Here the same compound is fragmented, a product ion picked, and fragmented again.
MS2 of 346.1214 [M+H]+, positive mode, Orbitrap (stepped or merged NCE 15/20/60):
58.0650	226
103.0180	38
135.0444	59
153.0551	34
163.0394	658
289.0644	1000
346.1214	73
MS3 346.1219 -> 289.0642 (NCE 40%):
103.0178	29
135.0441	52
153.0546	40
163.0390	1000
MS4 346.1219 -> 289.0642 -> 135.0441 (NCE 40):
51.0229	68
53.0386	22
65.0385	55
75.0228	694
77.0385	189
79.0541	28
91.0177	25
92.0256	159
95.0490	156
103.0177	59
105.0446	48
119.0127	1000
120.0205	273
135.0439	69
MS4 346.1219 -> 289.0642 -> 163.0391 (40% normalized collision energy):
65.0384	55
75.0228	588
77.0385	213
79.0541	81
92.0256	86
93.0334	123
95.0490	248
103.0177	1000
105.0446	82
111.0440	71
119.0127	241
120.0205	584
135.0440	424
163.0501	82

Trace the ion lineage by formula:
C17H20N3O3S+ -(C3H7N)-> C14H13N2O3S+ -(C6H6N2OS)-> C8H7O2+
C17H20N3O3S+ -(C3H7N)-> C14H13N2O3S+ -(C5H6N2S)-> C9H7O3+
1. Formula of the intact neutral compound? C17H19N3O3S
2. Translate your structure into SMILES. CCN1CCc2nc(NC(=O)c3ccc(C(=O)OC)cc3)sc2C1
3. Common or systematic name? METHYL 4-({5-ETHYL-4H,5H,6H,7H-[1,3]THIAZOLO[5,4-C]PYRIDIN-2-YL}CARBAMOYL)BENZOATE
